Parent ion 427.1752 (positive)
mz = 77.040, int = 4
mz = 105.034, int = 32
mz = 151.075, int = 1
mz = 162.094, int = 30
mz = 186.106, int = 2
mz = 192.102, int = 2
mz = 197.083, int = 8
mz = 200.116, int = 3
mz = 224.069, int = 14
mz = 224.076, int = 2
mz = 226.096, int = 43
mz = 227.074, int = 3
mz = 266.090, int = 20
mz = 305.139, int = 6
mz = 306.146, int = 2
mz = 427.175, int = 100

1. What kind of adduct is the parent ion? [M+Na]+
2. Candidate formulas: C13H25FN10O2S (-1.7 ppm), C23H24N4O3 (+2.8 ppm), C16H32F3N2O2PS (-3.6 ppm); 118 CHNOPSFCl formulas within 10 ppm
3. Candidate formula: C23H24N4O3
4. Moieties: amide; lactam; benzene ring
5. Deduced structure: CC(CNC(=O)c1ccccc1)c1noc(C2CCN(Cc3ccccc3)C2=O)n1
6. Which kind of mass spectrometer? Bruker timsTOF Pro 2
7. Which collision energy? 40 eV
8. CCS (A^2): 202.2
